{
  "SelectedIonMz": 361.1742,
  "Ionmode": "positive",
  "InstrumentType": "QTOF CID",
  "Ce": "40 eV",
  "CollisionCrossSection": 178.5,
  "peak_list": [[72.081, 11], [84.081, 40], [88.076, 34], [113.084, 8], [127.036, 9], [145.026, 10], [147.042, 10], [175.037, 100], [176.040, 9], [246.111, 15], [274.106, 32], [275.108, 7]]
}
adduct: [M+H]+
formula: C17H23F3N2O3
smiles: CC(C)(CNC(=O)COc1cccc(C(F)(F)F)c1)N1CCOCC1
